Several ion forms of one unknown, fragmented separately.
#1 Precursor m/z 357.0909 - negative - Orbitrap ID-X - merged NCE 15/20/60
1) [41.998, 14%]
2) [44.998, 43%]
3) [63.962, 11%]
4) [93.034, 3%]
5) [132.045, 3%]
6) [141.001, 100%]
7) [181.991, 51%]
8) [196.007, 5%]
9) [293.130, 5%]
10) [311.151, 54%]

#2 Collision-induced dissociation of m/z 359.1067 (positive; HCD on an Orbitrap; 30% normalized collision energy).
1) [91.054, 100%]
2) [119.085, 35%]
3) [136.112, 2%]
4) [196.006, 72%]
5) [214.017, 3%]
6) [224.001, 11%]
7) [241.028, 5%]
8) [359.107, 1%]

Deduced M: 358.0982 from 357.0909 as [M-H]-, 358.0994 from 359.1067 as [M+H]+.
FORMULA: C18H18N2O4S
FRAGMENTS: from the [M-H]- precursor, 196.007 C8H6NO3S-; 181.991 C7H4NO3S-; 141.001 C6H5O2S-; 63.962 O2S-; 41.998 CNO-
NAME: 2-(1,1-dioxido-3-oxo-1,2-benzisothiazol-2(3H)-yl)-N-(1-methyl-2-phenylethyl)acetamide
SMILES: CC(Cc1ccccc1)NC(=O)CN1C(=O)c2ccccc2S1(=O)=O
